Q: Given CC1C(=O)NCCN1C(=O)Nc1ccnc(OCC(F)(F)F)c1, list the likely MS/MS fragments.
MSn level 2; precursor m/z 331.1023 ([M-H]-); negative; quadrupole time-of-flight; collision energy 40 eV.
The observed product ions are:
151.031 100
134.012 44
84.045 44
113.073 42
177.010 25
191.043 22
111.055 22
291.090 18
217.023 18
171.038 10
79.000 6
111.059 4
197.019 4
149.017 3
139.052 3
287.054 3
